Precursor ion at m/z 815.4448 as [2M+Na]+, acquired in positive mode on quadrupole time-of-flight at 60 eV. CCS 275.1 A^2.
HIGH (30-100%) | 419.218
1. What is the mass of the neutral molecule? 396.2274
2. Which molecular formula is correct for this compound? C21H28N6O2
